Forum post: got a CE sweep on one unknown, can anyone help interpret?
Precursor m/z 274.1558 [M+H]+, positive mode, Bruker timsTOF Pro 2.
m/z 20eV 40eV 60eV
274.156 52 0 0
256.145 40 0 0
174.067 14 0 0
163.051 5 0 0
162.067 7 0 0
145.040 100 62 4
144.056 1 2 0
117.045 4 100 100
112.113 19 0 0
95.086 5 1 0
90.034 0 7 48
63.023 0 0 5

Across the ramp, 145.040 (C8H5N2O+) is the base peak at the low end and 117.045 (C7H5N2+) at the high end.
Key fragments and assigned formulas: 256.145 C15H18N3O+; 174.067 C9H8N3O+; 145.040 C8H5N2O+; 117.045 C7H5N2+; 112.113 C7H14N+. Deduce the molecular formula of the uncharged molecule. C15H19N3O2. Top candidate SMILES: O=C(NCC(CO)C1CCC1)c1cc2cccn2cn1.
